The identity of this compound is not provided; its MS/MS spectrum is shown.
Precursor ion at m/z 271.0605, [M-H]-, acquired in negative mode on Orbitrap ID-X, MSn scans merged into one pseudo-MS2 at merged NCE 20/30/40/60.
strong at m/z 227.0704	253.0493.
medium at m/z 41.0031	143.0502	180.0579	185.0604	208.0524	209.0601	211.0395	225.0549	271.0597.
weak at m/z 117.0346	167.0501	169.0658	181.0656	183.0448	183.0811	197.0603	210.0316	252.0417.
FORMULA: C15H12O5
SMILES: O=C1OC(c2ccc(O)cc2)Cc2cc(O)cc(O)c21
NAME: (3R)-6,8-dihydroxy-3-(4-hydroxyphenyl)-3,4-dihydroisochromen-1-one
MAIN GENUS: Hydrangea
